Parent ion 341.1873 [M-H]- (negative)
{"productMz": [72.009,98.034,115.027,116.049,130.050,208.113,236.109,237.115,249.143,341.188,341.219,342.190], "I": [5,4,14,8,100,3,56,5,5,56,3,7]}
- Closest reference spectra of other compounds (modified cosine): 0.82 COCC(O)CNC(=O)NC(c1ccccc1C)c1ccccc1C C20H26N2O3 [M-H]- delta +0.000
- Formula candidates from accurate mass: C20H26N2O3 (+0.7 ppm), C15H26F4N2O2 (+4.5 ppm), C11H31N6O2PS (-6.2 ppm), C13H31N2O6P (+7.6 ppm), C15H32F2N2S2 (-8.5 ppm); 39 CHNOPSFCl formulas within 10 ppm
- What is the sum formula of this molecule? C20H26N2O3
- Formula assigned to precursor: C20H25N2O3-
- Top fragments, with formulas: 236.109 C16H14NO-, 130.050 C5H8NO3-, 115.027 C4H5NO3-
- Which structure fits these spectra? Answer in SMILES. COCC(O)CNC(=O)NC(c1cccc(C)c1)c1cccc(C)c1
- Compound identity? 1-[bis(3-methylphenyl)methyl]-3-[(2R)-2-hydroxy-3-methoxypropyl]urea
- Instrument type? Bruker timsTOF Pro 2
- Which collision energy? 20/40/60 eV combined
- Collision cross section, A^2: 191.7
